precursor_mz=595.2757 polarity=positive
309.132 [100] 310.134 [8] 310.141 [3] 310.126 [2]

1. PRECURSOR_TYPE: [2M+Na]+
2. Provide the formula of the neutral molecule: C15H18N4O2
3. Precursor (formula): C30H36N8NaO4+
4. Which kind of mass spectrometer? Bruker timsTOF Pro 2
5. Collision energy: 40 eV
6. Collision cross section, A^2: 251.3
